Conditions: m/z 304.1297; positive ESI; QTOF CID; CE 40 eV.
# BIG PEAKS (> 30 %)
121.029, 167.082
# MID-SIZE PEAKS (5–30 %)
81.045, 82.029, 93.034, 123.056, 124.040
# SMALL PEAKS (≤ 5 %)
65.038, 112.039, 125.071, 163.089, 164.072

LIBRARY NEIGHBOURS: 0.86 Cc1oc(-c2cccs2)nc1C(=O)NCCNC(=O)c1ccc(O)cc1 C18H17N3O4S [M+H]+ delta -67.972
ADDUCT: [M+H]+
CANDIDATE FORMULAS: C10H20F3N3O2S (-1.3 ppm), C9H23Cl2N5O2 (-1.5 ppm), C15H17N3O4 (+1.7 ppm), C11H24F2NO2PS (-3.0 ppm), C12H21N3O4S (-9.4 ppm); 37 CHNOPSFCl formulas within 10 ppm
FORMULA: C15H17N3O4
FRAGMENTS: 167.082 C8H11N2O2+; 124.040 C6H6NO2+; 121.029 C7H5O2+; 93.034 C6H5O+; 82.029 C4H4NO+
SMILES: Cc1noc(C)c1C(=O)NCCNC(=O)c1ccccc1O
